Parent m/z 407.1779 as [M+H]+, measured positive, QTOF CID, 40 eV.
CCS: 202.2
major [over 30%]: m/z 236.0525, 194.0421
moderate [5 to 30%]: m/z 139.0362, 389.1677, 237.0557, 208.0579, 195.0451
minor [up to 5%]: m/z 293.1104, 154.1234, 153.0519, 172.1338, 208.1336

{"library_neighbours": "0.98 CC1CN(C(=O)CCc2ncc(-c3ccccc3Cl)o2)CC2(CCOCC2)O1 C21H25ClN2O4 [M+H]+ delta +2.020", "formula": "C21H24F2N2O4", "fragments": "389.1677 C21H23F2N2O3+, 293.1104 C15H15F2N2O2+, 236.0525 C12H8F2NO2+, 208.0579 C11H8F2NO+, 194.0421 C10H6F2NO+", "groups": "amide; benzene ring; morpholine; aryl fluoride", "smiles": "CC1CN(C(=O)CCc2ncc(-c3ccc(F)cc3F)o2)CC2(CCOCC2)O1"}
